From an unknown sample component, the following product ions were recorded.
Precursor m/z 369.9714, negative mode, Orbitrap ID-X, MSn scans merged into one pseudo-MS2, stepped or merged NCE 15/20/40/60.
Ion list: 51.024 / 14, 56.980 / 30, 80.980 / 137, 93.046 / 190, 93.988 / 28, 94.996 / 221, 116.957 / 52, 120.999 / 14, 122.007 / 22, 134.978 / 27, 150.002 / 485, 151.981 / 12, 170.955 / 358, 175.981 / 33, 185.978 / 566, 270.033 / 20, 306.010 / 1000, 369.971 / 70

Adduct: [M-H]-
Formula: C13H10ClN3O4S2
Rdbe: 10
Groups: amide; sulfonamide; pyridine; thiophene; aryl chloride
Name: Lornoxicam
Smiles: CN1C(C(=O)Nc2ccccn2)=C(O)c2sc(Cl)cc2S1(=O)=O
